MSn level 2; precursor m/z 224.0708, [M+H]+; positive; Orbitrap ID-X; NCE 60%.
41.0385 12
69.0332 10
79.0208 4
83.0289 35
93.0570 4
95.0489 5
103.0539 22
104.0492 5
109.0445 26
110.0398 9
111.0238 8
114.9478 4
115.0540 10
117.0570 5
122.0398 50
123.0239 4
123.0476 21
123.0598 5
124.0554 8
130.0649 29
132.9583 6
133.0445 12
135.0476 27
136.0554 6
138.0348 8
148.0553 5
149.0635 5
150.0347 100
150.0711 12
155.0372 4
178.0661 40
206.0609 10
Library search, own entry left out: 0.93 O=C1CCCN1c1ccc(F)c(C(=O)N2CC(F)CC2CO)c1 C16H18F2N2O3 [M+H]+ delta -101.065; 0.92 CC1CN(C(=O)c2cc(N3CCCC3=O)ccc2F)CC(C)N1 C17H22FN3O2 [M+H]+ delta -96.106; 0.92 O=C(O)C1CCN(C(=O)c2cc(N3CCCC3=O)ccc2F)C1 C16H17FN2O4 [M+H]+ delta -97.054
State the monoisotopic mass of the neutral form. 223.0645
So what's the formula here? C11H10FNO3
Annotate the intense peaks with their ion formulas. 178.0661 C10H9FNO+; 150.0347 C8H5FNO+; 135.0476 C8H6FN+; 130.0649 C9H8N+; 122.0398 C7H5FN+
Characteristic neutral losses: CH2O2 (formic acid (or H2O + CO)) to 178.0661
Annotated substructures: carboxylic acid, lactam, benzene ring, aryl fluoride
2D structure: O=C(O)c1cc(N2CCCC2=O)ccc1F
Annotated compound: 2-fluoro-5-(2-oxopyrrolidin-1-yl)benzoic acid
